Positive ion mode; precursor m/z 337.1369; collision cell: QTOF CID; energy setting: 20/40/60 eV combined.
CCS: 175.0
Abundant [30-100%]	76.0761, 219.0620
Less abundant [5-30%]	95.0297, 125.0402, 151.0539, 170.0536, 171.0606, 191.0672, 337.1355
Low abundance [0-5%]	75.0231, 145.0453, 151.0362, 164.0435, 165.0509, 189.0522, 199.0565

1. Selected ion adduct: [M+H]+
2. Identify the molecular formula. C17H18F2N2O3
3. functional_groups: alcohol; urea; benzene ring; aryl fluoride
4. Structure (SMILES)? N(C(=O)NCc1ccc(Oc2ccccc2F)c(F)c1)C(C)CO
5. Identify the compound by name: 1-{[3-fluoro-4-(2-fluorophenoxy)phenyl]methyl}-3-(1-hydroxypropan-2-yl)urea
